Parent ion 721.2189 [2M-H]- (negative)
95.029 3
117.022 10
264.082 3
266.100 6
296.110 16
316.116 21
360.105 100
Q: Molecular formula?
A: C19H17F2NO4
Q: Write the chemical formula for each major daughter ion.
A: 360.105 C19H16F2NO4-, 316.116 C18H16F2NO2-, 296.110 C18H15FNO2-, 117.022 C7H3NO-, 95.029 C6H4F-
Q: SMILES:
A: c1c(C(=O)O)ccc(C(=O)NCC2CCOC2c2ccc(F)cc2)c1F
Q: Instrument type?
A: Bruker timsTOF Pro 2
Q: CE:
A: 20/40/60 eV combined
Q: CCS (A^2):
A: 263.0
